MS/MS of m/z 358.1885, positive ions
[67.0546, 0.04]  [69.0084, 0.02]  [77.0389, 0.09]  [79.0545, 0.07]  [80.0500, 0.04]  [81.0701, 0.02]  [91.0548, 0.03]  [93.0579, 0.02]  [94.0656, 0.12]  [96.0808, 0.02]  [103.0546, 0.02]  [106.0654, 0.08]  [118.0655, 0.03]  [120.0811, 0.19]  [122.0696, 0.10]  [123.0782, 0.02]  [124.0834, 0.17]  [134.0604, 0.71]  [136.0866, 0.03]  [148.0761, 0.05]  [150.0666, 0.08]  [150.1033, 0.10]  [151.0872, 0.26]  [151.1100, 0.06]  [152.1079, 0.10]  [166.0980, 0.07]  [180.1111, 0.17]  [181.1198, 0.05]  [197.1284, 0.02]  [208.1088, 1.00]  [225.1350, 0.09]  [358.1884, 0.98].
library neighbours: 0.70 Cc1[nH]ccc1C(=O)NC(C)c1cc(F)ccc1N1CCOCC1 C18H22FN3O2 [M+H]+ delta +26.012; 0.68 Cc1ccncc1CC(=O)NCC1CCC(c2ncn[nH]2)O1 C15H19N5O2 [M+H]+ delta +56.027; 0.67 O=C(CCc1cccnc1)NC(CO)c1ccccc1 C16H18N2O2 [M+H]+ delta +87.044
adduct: [M+H]+
formula: C18H23N5O3
smiles: COCCn1nnc2c1CC(c1nc(-c3occc3C(C)C)no1)CC2
instrument: Bruker timsTOF Pro 2
collision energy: 20/40/60 eV combined
ccs: 187.6
